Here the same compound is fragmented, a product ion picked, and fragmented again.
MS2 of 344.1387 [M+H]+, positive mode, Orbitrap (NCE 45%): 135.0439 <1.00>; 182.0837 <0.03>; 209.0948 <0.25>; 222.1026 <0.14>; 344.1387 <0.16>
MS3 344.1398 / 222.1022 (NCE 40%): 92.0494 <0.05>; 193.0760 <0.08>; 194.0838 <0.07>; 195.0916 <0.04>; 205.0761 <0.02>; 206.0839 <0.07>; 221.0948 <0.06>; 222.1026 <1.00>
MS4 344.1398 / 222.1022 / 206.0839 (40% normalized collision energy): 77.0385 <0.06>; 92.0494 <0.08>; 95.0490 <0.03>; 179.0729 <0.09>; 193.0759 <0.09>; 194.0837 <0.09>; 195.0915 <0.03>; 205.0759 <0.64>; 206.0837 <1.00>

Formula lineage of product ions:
C21H18N3O2+, minus C7H6O2 gives C14H12N3+, minus H2N gives C14H10N2+
Composition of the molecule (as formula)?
C21H17N3O2
SMILES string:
c1cc(NCc2ccc3c(c2)OCO3)cc(-c2nc3ccccc3[nH]2)c1
